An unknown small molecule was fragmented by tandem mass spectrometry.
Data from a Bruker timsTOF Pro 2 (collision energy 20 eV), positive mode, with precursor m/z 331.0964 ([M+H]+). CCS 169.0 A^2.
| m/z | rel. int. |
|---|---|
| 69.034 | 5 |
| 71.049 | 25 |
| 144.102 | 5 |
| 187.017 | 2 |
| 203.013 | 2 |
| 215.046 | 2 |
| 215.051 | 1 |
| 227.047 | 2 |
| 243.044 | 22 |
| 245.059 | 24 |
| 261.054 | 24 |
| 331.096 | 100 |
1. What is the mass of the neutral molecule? 330.0886
2. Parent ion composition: C13H19N2O6S+
3. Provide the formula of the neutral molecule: C13H18N2O6S
4. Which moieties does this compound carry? carboxylic acid, sulfonamide, pyridine
5. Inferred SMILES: CC(COC1CCOC1)NS(=O)(=O)c1ccc(C(=O)O)nc1
